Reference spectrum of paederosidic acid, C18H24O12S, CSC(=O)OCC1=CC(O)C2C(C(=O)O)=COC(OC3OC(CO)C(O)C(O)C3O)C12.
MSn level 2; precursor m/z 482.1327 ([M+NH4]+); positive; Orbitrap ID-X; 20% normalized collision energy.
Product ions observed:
**dominant (over 30%)** 267.0320, 193.0492
**intermediate (5 to 30%)** 285.0428, 175.0388, 165.0543, 147.0437
**minor (up to 5%)** 145.0488, 85.0279
